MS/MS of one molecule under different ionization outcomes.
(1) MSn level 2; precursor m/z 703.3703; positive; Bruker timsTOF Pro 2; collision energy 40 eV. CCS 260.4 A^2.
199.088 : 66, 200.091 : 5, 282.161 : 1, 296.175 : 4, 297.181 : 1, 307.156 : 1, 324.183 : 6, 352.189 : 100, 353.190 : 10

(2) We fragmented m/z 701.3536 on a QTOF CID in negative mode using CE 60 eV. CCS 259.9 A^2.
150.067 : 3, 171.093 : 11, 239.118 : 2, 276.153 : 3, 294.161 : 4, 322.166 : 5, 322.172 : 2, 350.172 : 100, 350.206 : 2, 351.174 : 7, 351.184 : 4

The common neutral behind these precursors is 351.1815 from 703.3703 as [2M+H]+; 351.1804 from 701.3536 as [2M-H]-.
FORMULA	C18H21N7O
FRAGMENTS	from the [2M-H]- precursor, 350.172 C18H20N7O-; 171.093 C11H11N2-
SMILES	C1CCN(C(=O)c2ccc(-n3nc(C)cc3C)cc2)CC1c1nnn[nH]1
